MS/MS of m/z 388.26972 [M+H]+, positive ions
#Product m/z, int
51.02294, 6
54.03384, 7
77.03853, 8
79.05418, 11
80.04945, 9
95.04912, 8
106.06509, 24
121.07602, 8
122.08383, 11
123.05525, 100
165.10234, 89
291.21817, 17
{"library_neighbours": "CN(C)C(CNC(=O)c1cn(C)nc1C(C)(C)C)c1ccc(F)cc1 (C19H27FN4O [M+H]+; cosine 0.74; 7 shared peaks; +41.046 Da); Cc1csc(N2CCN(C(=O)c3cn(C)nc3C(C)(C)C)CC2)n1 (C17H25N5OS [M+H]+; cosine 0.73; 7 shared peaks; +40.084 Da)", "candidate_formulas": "C16H33F4N5O (+0.8 ppm), C21H33N5O2 (-2.5 ppm), C13H35ClFN9O (-3.3 ppm); 12 CHNOPSFCl formulas within 5 ppm", "formula": "C21H33N5O2", "fragments": "291.21817 C16H27N4O+, 165.10234 C9H13N2O+, 123.05525 C6H7N2O+, 122.08383 C7H10N2+, 106.06509 C7H8N+", "smiles": "Cc1nc(CN2CCC(CNC(=O)c3cn(C)nc3C(C)(C)C)CC2)oc1C", "instrument": "Orbitrap ID-X, MSn scans merged into one pseudo-MS2", "collision_energy": "stepped or merged NCE 20/30/40/45/60"}
